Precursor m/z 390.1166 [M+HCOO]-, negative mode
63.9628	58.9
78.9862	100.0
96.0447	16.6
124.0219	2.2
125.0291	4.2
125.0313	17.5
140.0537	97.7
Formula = C14H23N3O3S2
Fragments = 140.0537 C7H10NS-, 125.0313 C6H7NS-, 96.0447 C5H6NO-, 78.9862 CH3O2S-, 63.9628 O2S-
Rdbe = 5
Smiles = CC(NC(=O)NC1CCS(=O)(=O)C1)c1nc(C(C)(C)C)cs1
Instrument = Bruker timsTOF Pro 2
Collision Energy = 60 eV
Ccs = 200.2
